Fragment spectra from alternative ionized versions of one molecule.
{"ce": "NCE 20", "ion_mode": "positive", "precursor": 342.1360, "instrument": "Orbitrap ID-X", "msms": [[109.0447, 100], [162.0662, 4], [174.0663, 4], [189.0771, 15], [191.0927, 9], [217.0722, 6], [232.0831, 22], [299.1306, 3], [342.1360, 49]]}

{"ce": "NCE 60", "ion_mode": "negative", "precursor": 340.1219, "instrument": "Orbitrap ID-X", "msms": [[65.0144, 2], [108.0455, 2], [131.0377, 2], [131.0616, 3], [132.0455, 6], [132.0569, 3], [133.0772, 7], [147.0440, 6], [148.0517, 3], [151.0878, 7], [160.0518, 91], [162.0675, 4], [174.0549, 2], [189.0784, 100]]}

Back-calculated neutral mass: 341.1287 from 342.1360 as [M+H]+; 341.1292 from 340.1219 as [M-H]-.
Question: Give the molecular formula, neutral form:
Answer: C17H16FN5O2
Question: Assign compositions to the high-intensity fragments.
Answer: from the [M+H]+ precursor, 232.0831 C10H10N5O2+, 217.0722 C10H9N4O2+, 191.0927 C9H11N4O+, 189.0771 C9H9N4O+, 109.0447 C7H6F+
Question: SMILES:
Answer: O=C(NCc1ccc(F)cc1)N1CCc2nc3cc[nH]n3c(=O)c2C1
